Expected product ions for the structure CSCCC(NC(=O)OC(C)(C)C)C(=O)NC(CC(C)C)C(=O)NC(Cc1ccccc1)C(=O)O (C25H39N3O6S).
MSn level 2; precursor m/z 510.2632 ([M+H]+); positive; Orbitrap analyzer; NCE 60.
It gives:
56.0494;41 (C3H6N+), 61.0105;28 (C2H5S+), 71.0853;9 (C5H11+), 86.0962;100 (C5H12N+), 98.0962;7 (C6H12N+), 104.0527;54 (C4H10NS+), 120.0807;42 (C8H10N+), 124.1120;7 (C8H14N+)
141.1022;2 (C7H13N2O+), 166.0865;5 (C9H12NO2+), 169.1336;4, 172.1156;39 (C9H18NS+), 217.1376;6 (C10H21N2OS+)
